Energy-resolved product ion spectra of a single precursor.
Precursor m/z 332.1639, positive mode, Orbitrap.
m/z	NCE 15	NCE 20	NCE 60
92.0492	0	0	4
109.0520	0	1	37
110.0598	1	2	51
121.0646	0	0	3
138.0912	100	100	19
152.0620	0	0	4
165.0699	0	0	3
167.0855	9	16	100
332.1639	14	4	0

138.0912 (C8H12NO+) rules the low-energy spectrum, and 167.0855 (C13H11+) rules the high-energy one.
Adduct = [M+H]+
Formula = C22H21NO2
Smiles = CCOc1ccccc1NC(=O)Cc1ccc(-c2ccccc2)cc1
